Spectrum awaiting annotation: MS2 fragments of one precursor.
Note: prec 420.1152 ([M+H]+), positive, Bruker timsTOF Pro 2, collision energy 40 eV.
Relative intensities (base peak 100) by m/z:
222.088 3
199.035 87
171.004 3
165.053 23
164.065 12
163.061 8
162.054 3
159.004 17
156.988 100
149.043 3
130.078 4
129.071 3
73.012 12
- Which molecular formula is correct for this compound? C20H22ClN3O3S
- Candidate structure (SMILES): COc1cccc(-c2nnc(NCc3c(Cl)cccc3SC(C)C)o2)c1OC
- Name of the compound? N-{[2-chloro-6-(propan-2-ylsulfanyl)phenyl]methyl}-5-(2,3-dimethoxyphenyl)-1,3,4-oxadiazol-2-amine
